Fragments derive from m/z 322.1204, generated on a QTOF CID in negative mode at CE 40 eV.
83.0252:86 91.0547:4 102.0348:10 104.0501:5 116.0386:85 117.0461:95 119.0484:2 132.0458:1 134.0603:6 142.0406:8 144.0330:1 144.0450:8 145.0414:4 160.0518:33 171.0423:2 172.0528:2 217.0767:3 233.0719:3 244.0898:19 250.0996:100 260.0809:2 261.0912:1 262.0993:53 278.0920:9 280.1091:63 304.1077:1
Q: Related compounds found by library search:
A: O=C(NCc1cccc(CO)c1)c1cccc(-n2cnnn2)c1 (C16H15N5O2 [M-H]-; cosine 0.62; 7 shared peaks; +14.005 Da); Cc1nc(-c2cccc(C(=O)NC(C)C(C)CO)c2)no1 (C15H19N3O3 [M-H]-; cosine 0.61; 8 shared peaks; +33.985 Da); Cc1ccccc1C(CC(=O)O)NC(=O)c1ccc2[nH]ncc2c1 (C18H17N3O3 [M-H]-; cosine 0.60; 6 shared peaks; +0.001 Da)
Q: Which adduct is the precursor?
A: [M-H]-
Q: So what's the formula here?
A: C18H17N3O3
Q: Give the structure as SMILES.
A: Cc1nc(-c2cccc(C(=O)NCc3ccccc3CO)c2)no1
